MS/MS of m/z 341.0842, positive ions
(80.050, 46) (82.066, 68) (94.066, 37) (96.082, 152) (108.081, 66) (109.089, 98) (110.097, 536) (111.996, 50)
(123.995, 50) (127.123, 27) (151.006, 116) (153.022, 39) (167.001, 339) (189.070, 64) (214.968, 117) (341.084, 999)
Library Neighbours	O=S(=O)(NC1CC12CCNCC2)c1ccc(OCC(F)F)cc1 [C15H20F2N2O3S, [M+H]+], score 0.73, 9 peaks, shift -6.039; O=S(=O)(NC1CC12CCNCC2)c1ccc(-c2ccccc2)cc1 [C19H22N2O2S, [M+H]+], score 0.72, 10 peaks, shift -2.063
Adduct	[M+H]+
Candidate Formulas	C10H18FN4O4PS (-0.3 ppm), C14H17ClN4O2S (+2.5 ppm), C14H16F4O3S (+3.8 ppm), C11H20F4O3S2 (-6.1 ppm); 106 CHNOPSFCl formulas within 10 ppm
Formula	C14H17ClN4O2S
Fragments	214.968 C7H4ClN2O2S+, 189.070 C7H13N2O2S+, 151.006 C7H4ClN2+, 110.097 C7H12N+, 109.089 C7H11N+, 108.081 C7H10N+, 96.082 C6H10N+, 82.066 C5H8N+
Smiles	O=S(=O)(c1c[nH]c2ncc(Cl)cc12)N1CCC2(CCCN2)C1
Instrument	Bruker timsTOF Pro 2
Collision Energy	20/40/60 eV combined
Ccs	179.2
